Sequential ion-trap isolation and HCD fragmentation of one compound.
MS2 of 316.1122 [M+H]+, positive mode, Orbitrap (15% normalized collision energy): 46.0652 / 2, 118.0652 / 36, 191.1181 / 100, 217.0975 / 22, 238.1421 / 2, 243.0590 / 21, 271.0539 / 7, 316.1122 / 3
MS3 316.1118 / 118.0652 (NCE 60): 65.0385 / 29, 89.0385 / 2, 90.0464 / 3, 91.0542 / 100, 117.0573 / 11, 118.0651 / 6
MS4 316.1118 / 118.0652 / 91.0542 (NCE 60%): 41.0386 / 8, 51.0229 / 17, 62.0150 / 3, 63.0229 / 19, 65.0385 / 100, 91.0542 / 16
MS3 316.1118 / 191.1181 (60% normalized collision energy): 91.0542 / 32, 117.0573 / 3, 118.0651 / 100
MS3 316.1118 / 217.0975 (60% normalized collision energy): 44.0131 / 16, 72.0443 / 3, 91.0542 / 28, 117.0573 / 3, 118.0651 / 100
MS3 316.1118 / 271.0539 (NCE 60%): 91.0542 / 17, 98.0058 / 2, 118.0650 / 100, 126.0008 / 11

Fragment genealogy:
C16H18N3O2S+, minus C8H10N2O2S gives C8H8N+, minus CHN gives C7H7+
C16H18N3O2S+, minus C5H3NOS gives C11H15N2O+
C16H18N3O2S+, minus C4H5NS gives C12H13N2O2+
C16H18N3O2S+, minus C2H7N gives C14H11N2O2S+
- Give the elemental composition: C16H17N3O2S
- Canonical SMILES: CCNC(=O)C1Cc2ccccc2N1C(=O)Nc1cccs1
